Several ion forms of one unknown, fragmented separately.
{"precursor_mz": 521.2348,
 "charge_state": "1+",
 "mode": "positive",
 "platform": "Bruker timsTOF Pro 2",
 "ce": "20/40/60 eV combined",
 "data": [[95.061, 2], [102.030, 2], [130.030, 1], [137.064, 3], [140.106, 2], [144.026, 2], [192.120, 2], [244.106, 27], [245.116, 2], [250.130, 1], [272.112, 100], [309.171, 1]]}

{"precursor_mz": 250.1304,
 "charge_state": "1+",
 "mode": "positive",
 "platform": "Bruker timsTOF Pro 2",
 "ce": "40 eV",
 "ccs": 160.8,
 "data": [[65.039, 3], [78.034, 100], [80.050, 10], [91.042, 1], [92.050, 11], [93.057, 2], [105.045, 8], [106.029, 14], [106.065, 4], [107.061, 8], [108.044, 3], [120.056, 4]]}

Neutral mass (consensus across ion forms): 249.1228 from 521.2348 as [2M+Na]+; 249.1231 from 250.1304 as [M+H]+
formula	C11H15N5O2
fragments	from the [2M+Na]+ precursor, 272.112 C11H15N5NaO2+
smiles	CCOCC(O)Cn1nnnc1-c1ccccn1
name	1-ethoxy-3-[5-(pyridin-2-yl)-1H-1,2,3,4-tetrazol-1-yl]propan-2-ol
